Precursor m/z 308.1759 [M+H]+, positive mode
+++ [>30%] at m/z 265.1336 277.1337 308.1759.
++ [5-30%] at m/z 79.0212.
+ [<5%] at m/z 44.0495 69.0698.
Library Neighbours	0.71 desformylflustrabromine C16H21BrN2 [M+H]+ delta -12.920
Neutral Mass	307.1685
Candidate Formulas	C19H21N3O (+0.5 ppm), C9H19F2N9O (+1.8 ppm), C16H22FN3O2 (-3.2 ppm), C14H21F4N3 (+4.8 ppm); 8 CHNOPSFCl formulas within 5 ppm
Formula	C19H21N3O
Class	Organoheterocyclic compounds / Benzazepines
Groups	aldehyde; tertiary amine; benzene ring; imidazole
Smiles	CN1CCC(=C2c3ccccc3CCn3c(C=O)cnc32)CC1
Name	Alcaftadine
Instrument	Orbitrap ID-X
Collision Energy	NCE 20%
